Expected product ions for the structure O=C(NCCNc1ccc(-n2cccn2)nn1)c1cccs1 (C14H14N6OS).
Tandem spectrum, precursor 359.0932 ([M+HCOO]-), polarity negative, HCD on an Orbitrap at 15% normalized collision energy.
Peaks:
44.9977 6
229.0835 5 C10H9N6O-
313.0869 100 C14H13N6OS-
